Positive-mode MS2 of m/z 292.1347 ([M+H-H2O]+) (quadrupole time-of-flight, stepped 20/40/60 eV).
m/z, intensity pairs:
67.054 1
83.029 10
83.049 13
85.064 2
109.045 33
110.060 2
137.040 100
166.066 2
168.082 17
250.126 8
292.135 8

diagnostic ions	109.045 = fluorobenzyl
formula	C16H20FNO4
rdbe	7
smiles	Cc1ccc(F)c(C(=O)N(CCC(=O)O)C2CCOCC2)c1
name	3-[1-(2-fluoro-5-methylphenyl)-N-(oxan-4-yl)formamido]propanoic acid
